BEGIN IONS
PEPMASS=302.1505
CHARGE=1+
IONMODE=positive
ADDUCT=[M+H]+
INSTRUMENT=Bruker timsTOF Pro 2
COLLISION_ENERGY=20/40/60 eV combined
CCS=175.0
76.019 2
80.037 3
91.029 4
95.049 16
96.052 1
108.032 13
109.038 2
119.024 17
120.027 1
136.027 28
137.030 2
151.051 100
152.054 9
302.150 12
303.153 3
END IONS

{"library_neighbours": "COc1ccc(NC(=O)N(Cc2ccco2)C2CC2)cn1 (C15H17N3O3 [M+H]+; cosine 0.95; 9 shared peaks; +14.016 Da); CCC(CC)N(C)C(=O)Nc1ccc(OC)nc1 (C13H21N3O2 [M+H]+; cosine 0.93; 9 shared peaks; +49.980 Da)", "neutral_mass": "301.1426", "candidate_formulas": "C16H19N3O3 (+1.9 ppm), C13H26ClF2NS (-3.4 ppm), C11H19F4N3O2 (+6.3 ppm), C11H25FNO5P (-7.4 ppm), C9H24FN5OS2 (+8.6 ppm); 30 CHNOPSFCl formulas within 10 ppm", "formula": "C16H19N3O3", "precursor_ion": "C16H20N3O3+", "smiles": "COc1ccc(NC(=O)N(Cc2ccc(C)o2)C2CC2)cn1"}
